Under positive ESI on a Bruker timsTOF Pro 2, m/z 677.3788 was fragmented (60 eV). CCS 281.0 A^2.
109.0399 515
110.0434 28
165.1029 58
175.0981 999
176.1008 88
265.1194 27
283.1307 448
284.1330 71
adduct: [2M+H]+
formula: C18H22N6O
fragments: 283.1307 C14H15N6O+, 175.0981 C9H11N4+, 165.1029 C9H13N2O+, 109.0399 C5H5N2O+
groups: amide, benzene ring, pyrazole
smiles: Cc1cc(C(=O)Nc2cccc(-c3ncn(C)n3)c2)nn1C(C)(C)C
name: 1-tert-butyl-5-methyl-N-[3-(1-methyl-1H-1,2,4-triazol-3-yl)phenyl]-1H-pyrazole-3-carboxamide
